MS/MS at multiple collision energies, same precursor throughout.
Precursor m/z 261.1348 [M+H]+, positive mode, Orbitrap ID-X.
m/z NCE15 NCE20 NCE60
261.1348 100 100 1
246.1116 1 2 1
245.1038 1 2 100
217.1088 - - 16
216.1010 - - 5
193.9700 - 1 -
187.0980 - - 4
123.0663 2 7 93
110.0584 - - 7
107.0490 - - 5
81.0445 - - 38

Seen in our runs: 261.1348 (C13H17N4O2+) tops the low-energy scan, 245.1038 (C12H13N4O2+) tops the high-energy scan.
Q: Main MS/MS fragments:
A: 245.1038 C12H13N4O2+; 217.1088 C11H13N4O+; 123.0663 C5H7N4+
Q: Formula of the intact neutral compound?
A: C13H16N4O2
Q: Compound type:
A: Benzene and substituted derivatives / Methoxybenzenes
Q: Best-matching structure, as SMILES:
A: COc1ccc(Cc2cnc(N)nc2N)cc1OC
Q: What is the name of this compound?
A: Diaveridine
